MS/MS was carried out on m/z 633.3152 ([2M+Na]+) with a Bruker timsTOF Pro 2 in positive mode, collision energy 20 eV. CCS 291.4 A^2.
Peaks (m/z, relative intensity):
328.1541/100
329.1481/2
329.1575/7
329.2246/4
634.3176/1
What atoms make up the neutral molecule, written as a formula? C17H23NO4.
